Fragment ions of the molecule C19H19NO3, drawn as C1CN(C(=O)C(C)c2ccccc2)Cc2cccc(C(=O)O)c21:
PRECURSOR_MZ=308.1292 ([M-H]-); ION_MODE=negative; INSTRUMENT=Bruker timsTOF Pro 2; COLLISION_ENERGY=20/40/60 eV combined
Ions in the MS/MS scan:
m/z         intensidad
105.0715    5
130.0663    10
132.0819    25
133.0662    6
264.1395    100
308.1291    67
